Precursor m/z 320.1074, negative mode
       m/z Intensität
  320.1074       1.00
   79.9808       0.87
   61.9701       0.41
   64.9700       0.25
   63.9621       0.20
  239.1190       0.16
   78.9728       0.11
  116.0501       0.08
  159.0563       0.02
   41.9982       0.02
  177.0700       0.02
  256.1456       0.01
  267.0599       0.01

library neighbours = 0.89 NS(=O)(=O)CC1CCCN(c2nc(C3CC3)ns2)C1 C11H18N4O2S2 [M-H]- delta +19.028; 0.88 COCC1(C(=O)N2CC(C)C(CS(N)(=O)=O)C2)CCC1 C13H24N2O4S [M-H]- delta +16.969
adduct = [M-H]-
neutral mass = 321.1147
formula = C15H19N3O3S
fragments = 79.9808 H2NO2S-, 64.9700 HO2S-, 61.9701 NOS-
smiles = O=S(N)(=O)CC1CCCN(C(=O)c2cc3ccccc3[nH]2)C1
instrument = Orbitrap ID-X
collision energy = merged NCE 20/30/60
